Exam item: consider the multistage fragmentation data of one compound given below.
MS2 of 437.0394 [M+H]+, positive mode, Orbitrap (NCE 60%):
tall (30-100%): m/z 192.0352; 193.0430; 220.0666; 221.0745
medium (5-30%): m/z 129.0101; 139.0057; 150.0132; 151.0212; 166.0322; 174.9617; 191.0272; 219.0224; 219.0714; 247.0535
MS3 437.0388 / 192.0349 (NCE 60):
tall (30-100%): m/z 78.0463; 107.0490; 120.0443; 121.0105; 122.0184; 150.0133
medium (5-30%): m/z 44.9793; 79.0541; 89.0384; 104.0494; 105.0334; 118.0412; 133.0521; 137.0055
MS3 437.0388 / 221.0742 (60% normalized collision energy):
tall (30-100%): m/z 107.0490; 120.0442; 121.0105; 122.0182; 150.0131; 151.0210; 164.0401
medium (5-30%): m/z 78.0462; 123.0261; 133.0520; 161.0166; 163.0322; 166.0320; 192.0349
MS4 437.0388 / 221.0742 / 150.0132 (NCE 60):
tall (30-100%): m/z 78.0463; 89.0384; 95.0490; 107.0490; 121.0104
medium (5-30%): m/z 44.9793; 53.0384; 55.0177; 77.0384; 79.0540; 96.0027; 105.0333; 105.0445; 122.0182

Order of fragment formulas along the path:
C19H18ClN2O4S2+, minus C10H10ClO3S gives C9H8N2OS+
C19H18ClN2O4S2+, minus C8H5ClO3S gives C11H13N2OS+
Formula	C19H17ClN2O4S2
Smiles	CCOc1ccc(-c2csc(NC(=O)CS(=O)(=O)c3ccc(Cl)cc3)n2)cc1
